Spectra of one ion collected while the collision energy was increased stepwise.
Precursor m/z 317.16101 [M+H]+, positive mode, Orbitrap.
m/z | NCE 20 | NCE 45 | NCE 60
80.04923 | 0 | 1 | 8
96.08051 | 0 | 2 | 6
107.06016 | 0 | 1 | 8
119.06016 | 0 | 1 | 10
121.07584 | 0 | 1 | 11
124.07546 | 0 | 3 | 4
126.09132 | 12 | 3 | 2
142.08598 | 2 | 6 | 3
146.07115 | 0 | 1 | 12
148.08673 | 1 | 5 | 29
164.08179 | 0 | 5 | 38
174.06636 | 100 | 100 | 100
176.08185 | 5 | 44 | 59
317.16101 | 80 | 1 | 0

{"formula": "C16H20N4O3", "smiles": "Cc1nn(C)c2ncc(C(=O)N3CCCC(CC(=O)O)C3)cc12", "name": "2-(1-{1,3-dimethyl-1H-pyrazolo[3,4-b]pyridine-5-carbonyl}piperidin-3-yl)acetic acid"}
